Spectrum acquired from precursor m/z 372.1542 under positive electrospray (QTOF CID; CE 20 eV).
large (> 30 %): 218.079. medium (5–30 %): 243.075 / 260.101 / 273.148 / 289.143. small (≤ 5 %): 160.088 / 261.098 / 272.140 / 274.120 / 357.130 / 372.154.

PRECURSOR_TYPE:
[M+H]+
From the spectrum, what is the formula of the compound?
C17H20F3N3O3
Annotation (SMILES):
Cc1ccc(NCc2noc(C3CCOCC3)n2)c(OCC(F)(F)F)c1
